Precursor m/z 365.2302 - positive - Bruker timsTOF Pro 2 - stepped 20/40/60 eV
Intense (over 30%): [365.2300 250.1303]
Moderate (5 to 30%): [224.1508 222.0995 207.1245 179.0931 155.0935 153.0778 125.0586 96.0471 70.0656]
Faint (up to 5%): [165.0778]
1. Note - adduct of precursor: [M+H]+
2. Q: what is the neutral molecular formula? C17H28N6O3
3. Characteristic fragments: 70.0656 = pyrrolinium (proline/pyrrolidine immonium)
4. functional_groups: tertiary amine, urea, pyrrolidine, pyrimidine
5. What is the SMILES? CN(Cc1cc(=O)[nH]c(N)n1)C1CCN(C(=O)NCC2CCCCO2)C1
